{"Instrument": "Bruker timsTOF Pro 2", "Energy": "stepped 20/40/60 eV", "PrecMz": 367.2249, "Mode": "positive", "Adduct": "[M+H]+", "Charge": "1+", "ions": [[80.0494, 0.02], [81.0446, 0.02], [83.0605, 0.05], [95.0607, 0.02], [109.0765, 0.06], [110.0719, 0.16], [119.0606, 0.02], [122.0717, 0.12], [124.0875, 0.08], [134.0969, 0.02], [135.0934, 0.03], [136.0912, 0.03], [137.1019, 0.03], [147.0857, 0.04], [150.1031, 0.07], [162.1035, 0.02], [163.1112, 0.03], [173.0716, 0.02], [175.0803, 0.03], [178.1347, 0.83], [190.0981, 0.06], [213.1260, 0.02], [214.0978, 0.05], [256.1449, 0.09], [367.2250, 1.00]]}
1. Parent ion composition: C20H27N6O+
2. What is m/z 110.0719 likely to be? C5H8N3+
3. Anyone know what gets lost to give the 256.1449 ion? C5H9N3
4. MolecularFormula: C20H26N6O
5. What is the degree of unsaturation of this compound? 11
6. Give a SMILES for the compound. COc1ccc2nc(C)nc(NC3CCCN(c4cc(C)nn4C)C3)c2c1
